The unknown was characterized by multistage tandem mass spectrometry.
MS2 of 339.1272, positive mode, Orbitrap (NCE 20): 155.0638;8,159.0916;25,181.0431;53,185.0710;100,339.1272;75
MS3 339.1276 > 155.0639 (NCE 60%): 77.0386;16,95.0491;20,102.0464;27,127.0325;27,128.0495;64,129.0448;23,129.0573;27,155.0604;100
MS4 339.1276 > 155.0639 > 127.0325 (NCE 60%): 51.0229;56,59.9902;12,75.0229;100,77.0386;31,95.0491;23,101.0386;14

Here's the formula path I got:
C18H19N4OS+ -(C11H8N2O)-> C7H11N2S+ -(C2H4)-> C5H7N2S+
{"adduct": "[M+H]+", "formula": "C18H18N4OS", "smiles": "C1CCCc2sc(NC(=O)c3cccn3Cc3ccncc3)nc21"}
